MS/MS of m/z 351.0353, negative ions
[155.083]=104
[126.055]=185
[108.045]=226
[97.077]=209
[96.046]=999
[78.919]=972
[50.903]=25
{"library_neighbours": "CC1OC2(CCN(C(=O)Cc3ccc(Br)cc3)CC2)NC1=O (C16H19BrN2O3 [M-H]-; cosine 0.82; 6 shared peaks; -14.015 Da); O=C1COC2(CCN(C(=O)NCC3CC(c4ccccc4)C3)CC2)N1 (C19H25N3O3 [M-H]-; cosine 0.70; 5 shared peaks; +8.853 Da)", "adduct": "[M-H]-", "formula": "C15H17BrN2O3", "fragments": "155.083 C7H11N2O2-, 126.055 C6H8NO2-, 108.045 C6H6NO-, 97.077 C5H9N2-, 96.046 C5H6NO-, 78.919 Br-", "diagnostic_ions": "78.919 = bromide", "smiles": "O=C1COC2(CCN(C(=O)Cc3ccccc3Br)CC2)N1", "instrument": "Bruker timsTOF Pro 2", "collision_energy": "60 eV", "ccs": "180.4"}
